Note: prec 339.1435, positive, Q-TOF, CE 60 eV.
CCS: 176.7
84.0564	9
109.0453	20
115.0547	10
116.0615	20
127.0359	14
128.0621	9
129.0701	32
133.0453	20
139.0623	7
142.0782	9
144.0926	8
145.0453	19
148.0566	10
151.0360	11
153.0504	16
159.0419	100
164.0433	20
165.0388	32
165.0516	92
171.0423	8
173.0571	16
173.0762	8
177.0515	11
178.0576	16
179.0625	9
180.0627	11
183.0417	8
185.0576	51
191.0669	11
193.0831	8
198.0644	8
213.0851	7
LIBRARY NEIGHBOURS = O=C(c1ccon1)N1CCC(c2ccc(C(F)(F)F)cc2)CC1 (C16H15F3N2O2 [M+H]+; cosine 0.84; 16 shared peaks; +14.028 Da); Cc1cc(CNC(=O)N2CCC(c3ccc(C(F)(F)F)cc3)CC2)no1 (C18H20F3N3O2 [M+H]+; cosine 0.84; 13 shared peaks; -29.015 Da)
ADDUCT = [M+H]+
FORMULA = C16H17F3N4O
GROUPS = amide; benzene ring; pyrrolidine; trifluoromethyl
SMILES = CC1CCN(C(=O)c2cnnn2C)C1c1ccc(C(F)(F)F)cc1
NAME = 1-methyl-5-{3-methyl-2-[4-(trifluoromethyl)phenyl]pyrrolidine-1-carbonyl}-1H-1,2,3-triazole
